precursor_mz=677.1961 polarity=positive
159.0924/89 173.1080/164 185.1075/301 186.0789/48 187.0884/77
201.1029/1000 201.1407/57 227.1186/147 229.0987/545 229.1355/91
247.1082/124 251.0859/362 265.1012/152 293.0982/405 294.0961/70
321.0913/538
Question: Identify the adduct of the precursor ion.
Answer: [2M+H]+
Question: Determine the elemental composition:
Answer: C15H18N2O5S
Question: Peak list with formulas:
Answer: 247.1082 C13H15N2O3+, 229.0987 C13H13N2O2+, 227.1186 C14H15N2O+, 201.1029 C12H13N2O+, 185.1075 C12H13N2+, 173.1080 C11H13N2+, 159.0924 C10H11N2+
Question: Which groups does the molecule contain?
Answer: carboxylic acid; amide; aniline nitrogen; sulfonamide; benzene ring
Question: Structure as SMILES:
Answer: Cc1ccc(NC(=O)C2CC2C(=O)O)cc1N1CCCS1(=O)=O
Question: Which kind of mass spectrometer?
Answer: Bruker timsTOF Pro 2
Question: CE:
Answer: 60 eV
Question: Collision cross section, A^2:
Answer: 234.1
